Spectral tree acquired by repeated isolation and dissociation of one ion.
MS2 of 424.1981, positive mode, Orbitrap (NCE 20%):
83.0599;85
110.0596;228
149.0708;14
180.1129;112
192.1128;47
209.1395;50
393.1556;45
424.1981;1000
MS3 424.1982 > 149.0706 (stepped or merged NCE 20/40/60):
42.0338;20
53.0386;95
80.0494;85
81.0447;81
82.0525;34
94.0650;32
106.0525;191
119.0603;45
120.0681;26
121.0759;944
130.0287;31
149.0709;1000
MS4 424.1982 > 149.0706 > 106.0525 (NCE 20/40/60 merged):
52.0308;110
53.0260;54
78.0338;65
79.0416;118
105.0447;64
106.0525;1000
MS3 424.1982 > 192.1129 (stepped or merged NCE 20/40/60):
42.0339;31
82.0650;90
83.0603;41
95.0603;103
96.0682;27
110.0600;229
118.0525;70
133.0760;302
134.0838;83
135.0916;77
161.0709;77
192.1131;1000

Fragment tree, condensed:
C22H26N5O4+ -(C14H17N3O3)-> C8H9N2O+ -(C2H3O)-> C6H6N2+
C22H26N5O4+ -(C12H12N2O3)-> C10H14N3O+
ADDUCT: [M+H]+
FORMULA: C22H25N5O4
SMILES: CN1C(=O)CC(CNC(=O)CCCN2C(=O)c3ccccc3C2=O)C1c1nccn1C
